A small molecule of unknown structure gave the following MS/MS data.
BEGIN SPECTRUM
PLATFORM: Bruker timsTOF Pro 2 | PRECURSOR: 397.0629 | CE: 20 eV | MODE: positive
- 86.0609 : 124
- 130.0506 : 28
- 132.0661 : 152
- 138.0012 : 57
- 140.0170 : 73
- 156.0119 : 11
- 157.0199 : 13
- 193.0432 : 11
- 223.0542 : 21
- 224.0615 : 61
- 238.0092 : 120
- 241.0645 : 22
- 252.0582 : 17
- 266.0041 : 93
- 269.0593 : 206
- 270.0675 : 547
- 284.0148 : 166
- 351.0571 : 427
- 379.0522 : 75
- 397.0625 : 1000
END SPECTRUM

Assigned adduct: [M+H]+. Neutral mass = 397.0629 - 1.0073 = 396.0556 Da.
10 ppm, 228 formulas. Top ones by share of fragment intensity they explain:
C17H13N6O2PS -0.5 ppm, 100%
C10H17ClN8O3S2 +0.7 ppm, 100%
C16H9FN8O2S +0.8 ppm, 100%
C15H16N4O5S2 -1.5 ppm, 100%
C17H17ClN2O5S +2.4 ppm, 100%
Fragments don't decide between C17H17ClN2O5S and C15H16N4O5S2 here. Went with C17H17ClN2O5S (+2.4 ppm, RDBE 10).
Key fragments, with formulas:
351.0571 C16H16ClN2O3S+, loss of formic acid (or H2O + CO) (CH2O2)
269.0593 C11H13N2O4S+, loss of C6H5ClO
238.0092 C11H9ClNOS+, loss of C6H9NO4
132.0661 C5H10NO3+, loss of C12H8ClNO2S
86.0609 C4H8NO+, loss of C13H10ClNO4S
Rough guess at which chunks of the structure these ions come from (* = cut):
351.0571 *C1COCCN1C(=O)Cc1csc(COc2ccc(Cl)cc2)n1
269.0593 *Cc1nc(CC(=O)N2CCOCC2C(=O)O)cs1
238.0092 *Cc1csc(COc2ccc(Cl)cc2)n1
132.0661 *N1CCOCC1C(=O)O
Spectrum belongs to 4-(2-{2-[(4-chlorophenoxy)methyl]-1,3-thiazol-4-yl}acetyl)morpholine-3-carboxylic acid (C17H17ClN2O5S); structure given as O=C(Cc1csc(COc2ccc(Cl)cc2)n1)N1CCOCC1C(=O)O.
